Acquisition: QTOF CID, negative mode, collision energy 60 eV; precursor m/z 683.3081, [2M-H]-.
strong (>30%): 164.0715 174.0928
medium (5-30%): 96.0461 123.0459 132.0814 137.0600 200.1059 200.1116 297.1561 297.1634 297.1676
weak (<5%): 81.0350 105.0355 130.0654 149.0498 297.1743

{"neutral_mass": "342.1580", "formula": "C19H22N2O4", "smiles": "Cc1noc(C)c1C(C)CC(=O)N1CCC(C(=O)O)c2ccccc21"}
